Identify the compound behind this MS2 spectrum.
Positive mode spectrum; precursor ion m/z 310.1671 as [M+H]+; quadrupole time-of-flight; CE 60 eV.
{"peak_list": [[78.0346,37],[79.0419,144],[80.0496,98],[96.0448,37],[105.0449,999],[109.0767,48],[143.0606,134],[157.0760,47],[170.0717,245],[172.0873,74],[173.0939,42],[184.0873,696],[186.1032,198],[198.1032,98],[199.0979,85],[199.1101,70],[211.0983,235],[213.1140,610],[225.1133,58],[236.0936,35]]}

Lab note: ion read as [M+H]+, so M = 310.1671 - 1.0073 = 309.1598 Da.
10 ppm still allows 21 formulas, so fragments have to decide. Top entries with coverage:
C15H24N3O2P -2.6 ppm, 70%
C17H19N5O +2.8 ppm, 100%
C9H23N7O3S +4.9 ppm, 74%
Note: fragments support C17H19N5O best. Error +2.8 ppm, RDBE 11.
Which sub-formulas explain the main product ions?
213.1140 C12H13N4+, loss of C5H7NO
211.0983 C12H11N4+, loss of C5H9NO
184.0873 C11H10N3+, loss of C6H10N2O
170.0717 C10H8N3+, loss of C7H12N2O
105.0449 C6H5N2+, loss of C11H15N3O
Q: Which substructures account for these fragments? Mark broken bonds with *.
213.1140 *N(C)c1nc(-c2ccncc2)nc(C)c1C
211.0983 *N(C)c1nc(-c2ccncc2)nc(C)c1C
184.0873 *c1nc(-c2ccncc2)nc(C)c1C
105.0449 *c1nc(*)c(C)c(C)n1
With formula C17H19N5O, the structure that explains the spectrum is Cc1cc(CN(C)c2nc(-c3ccncc3)nc(C)c2C)no1.
